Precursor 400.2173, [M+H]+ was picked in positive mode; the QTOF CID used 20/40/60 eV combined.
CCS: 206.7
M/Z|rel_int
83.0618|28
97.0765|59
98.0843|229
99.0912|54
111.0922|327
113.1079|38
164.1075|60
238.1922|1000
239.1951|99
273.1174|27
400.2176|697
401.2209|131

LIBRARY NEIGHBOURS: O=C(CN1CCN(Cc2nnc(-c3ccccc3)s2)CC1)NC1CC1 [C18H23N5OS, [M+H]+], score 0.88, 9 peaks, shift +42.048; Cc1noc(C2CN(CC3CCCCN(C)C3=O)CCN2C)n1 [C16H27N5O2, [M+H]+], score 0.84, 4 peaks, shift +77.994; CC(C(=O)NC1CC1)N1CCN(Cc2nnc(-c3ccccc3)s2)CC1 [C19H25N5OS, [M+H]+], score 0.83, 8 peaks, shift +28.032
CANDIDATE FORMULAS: C18H36ClFNO3P (-1.3 ppm), C21H29N5OS (+1.9 ppm), C17H34FNO6S (+2.3 ppm), C15H34ClN5O3S (+7.4 ppm); 61 CHNOPSFCl formulas within 10 ppm
FORMULA: C21H29N5OS
RDBE: 10
SMILES: O=C(CN1CCN(Cc2nnc(-c3ccccc3)s2)CC1)NC1CCCCC1
